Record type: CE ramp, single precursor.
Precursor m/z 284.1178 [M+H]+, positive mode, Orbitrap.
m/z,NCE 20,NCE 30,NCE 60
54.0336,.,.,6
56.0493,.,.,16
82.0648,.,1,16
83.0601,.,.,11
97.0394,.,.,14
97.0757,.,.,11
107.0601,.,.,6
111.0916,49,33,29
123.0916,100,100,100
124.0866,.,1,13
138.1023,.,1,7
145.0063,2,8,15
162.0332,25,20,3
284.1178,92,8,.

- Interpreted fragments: 162.0332 C4H8N3O2S+, 145.0063 C4H5N2O2S+, 124.0866 C6H10N3+, 123.0916 C7H11N2+, 111.0916 C6H11N2+, 97.0757 C5H9N2+, 83.0601 C4H7N2+
- Top-ranked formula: C11H17N5O2S
- Give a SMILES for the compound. Cc1nn(C)c(C)c1CNS(=O)(=O)c1ccnn1C
